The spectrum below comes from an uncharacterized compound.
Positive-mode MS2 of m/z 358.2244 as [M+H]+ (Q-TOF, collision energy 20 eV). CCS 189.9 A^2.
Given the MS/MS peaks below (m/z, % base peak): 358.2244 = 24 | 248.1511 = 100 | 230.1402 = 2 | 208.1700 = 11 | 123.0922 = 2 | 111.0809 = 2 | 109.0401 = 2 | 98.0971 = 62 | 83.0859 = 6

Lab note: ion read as [M+H]+, so M = 358.2244 - 1.0073 = 357.2171 Da.
Of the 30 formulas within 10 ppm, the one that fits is C19H27N5O2 (+1.8 ppm, RDBE 9).
Going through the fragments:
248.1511 C12H18N5O+, loss of C7H10O
208.1700 C13H22NO+, loss of C6H6N4O
98.0971 C6H12N+, loss of C13H16N4O2
83.0859 C6H11+, loss of C13H17N5O2
Rough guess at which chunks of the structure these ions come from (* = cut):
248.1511 *N1CCCCCC1c1noc(-c2cnn(C)c2)n1
208.1700 *C1CCCCCN1C(=O)C1CCCCC1
98.0971 *C1CCCCCN1*
83.0859 *C1CCCCC1
The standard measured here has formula C19H27N5O2 and structure Cn1cc(-c2nc(C3CCCCCN3C(=O)C3CCCCC3)no2)cn1.
Similar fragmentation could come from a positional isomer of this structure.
